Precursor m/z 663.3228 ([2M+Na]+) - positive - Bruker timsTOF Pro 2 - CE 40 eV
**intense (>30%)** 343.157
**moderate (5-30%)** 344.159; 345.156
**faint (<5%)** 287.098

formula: C16H24N4OS
precursor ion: C32H48N8NaO2S2+
